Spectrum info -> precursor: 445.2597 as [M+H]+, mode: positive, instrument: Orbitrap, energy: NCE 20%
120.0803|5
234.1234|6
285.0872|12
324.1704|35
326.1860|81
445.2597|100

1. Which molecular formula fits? C27H32N4O2
2. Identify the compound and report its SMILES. Cc1ccc(NC(=O)Cn2c(C(C)C)nc3c(c2=O)CN(Cc2ccccc2)CC3)cc1C
